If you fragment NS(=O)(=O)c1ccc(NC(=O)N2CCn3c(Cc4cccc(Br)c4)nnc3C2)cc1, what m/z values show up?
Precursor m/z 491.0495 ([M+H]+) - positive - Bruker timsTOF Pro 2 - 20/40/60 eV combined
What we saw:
1) m=173.0717 h=40 <C10H9N2O+>
2) m=291.0236 h=40
3) m=293.0385 h=35
4) m=412.0623 h=17
5) m=491.0496 h=100 <C19H20BrN6O3S+>
